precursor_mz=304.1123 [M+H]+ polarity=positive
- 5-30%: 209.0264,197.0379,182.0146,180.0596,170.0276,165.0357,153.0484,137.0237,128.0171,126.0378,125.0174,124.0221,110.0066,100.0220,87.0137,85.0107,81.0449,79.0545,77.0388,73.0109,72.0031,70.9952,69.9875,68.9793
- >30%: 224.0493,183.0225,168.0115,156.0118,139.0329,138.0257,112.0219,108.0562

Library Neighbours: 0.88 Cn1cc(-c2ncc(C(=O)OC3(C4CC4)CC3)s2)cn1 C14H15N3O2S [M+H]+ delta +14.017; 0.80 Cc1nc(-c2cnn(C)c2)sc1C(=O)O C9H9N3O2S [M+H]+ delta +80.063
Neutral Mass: 303.1041
Candidate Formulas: C7H19ClFN7OS (+1.9 ppm), C15H17N3O2S (+2.9 ppm), C9H19F2N3O4S (-4.7 ppm), C12H18F5NS (-9.9 ppm); 44 CHNOPSFCl formulas within 10 ppm
Formula: C15H17N3O2S
Precursor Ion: C15H18N3O2S+
Groups: ester, pyrazole, thiazole
Smiles: Cc1nc(-c2cnn(C)c2)sc1C(=O)OC1(C2CC2)CC1
Name: [1,1'-bi(cyclopropane)]-1-yl 4-methyl-2-(1-methyl-1H-pyrazol-4-yl)-1,3-thiazole-5-carboxylate
Instrument: Bruker timsTOF Pro 2
Collision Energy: 60 eV
Ccs: 175.6
